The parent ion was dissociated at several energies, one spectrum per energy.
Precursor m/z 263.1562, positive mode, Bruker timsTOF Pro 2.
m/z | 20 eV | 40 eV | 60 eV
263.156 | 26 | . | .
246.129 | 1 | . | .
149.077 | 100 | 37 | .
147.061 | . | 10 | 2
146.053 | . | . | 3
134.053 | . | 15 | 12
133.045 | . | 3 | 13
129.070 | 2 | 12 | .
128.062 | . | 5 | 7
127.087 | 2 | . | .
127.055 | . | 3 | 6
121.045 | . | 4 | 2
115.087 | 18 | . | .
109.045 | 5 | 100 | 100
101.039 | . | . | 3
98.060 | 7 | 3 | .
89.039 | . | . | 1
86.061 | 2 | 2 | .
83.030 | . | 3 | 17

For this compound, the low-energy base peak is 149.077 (C10H10F+) and the high-energy base peak is 109.045 (C7H6F+).
1. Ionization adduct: [M+H]+
2. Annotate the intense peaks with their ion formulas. 149.077 C10H10F+, 134.053 C9H7F+, 133.045 C9H6F+, 129.070 C10H9+, 115.087 C5H11N2O+, 109.045 C7H6F+
3. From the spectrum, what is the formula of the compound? C15H19FN2O
4. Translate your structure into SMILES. NC(=O)C1CCN(CC2CC2c2ccc(F)cc2)C1
